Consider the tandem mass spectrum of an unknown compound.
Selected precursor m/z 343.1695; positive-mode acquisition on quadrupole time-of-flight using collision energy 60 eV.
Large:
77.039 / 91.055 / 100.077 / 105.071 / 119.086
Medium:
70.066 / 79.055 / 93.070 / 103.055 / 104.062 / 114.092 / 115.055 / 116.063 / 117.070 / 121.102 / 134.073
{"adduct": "[M+H]+", "neutral_mass": "342.1613", "precursor_ion": "C16H27N2O4S+", "fragments": "119.086 C9H11+; 116.063 C9H8+; 114.092 C6H12NO+; 105.071 C8H9+; 103.055 C8H7+; 100.077 C5H10NO+; 79.055 C6H7+; 77.039 C6H5+", "diagnostic_ions": "100.077 = methylene-morpholinium; 77.039 = phenyl", "formula": "C16H26N2O4S", "rdbe": "5", "groups": "methoxy; tertiary amine; sulfonamide; benzene ring; morpholine", "smiles": "C1COCCN1CCNS(=O)(=O)c1cc(C)c(OC)c(C)c1C", "name": "4-methoxy-2,3,5-trimethyl-N-[2-(morpholin-4-yl)ethyl]benzene-1-sulfonamide"}
